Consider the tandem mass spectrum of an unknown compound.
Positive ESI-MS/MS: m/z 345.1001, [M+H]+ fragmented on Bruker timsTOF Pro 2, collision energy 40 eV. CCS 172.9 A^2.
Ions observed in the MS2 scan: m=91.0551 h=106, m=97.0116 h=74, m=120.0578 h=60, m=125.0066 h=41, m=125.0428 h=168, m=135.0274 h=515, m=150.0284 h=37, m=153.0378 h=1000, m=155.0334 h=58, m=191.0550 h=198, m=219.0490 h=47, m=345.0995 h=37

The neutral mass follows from [M+H]+ as 345.1001 - 1.0073 = 344.0928 Da.
Of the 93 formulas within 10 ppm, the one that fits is C14H15F3N4OS (+2.8 ppm, RDBE 8).
Going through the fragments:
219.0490 C7H6F3N4O+, loss of C7H10S
191.0550 C6H6F3N4+, loss of C8H10OS
150.0284 C4H3F3N3+, loss of C10H13NOS
Product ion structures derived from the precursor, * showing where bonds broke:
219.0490 *C(=O)N1CCn2c(nnc2C(F)(F)F)C1
191.0550 *N1CCn2c(nnc2C(F)(F)F)C1
Match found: C14H15F3N4OS / c1csc(C(=O)N2CCn3c(nnc3C(F)(F)F)C2)c1C(C)C
